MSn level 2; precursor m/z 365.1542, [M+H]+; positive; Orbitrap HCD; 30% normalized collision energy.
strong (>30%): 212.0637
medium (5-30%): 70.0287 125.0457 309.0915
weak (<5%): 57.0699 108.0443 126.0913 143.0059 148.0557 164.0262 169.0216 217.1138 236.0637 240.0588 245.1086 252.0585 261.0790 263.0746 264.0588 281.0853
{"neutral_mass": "364.1466", "precursor_ion": "C18H23ClFN4O+", "fragments": "309.0915 C14H15ClFN4O+, 212.0637 C11H12ClFN+, 70.0287 C3H4NO+", "neutral_losses": "C4H8 (butene) to 309.0915", "formula": "C18H22ClFN4O", "rdbe": "9", "groups": "amide, benzene ring, pyrrolidine, aryl fluoride, aryl chloride", "smiles": "CC(C)(C)n1cc(C(=O)N2CCCC2Cc2c(F)cccc2Cl)nn1"}
